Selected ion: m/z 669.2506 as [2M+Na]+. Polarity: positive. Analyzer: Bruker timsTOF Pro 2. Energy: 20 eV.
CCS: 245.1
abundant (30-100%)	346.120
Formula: C15H21N3O3S
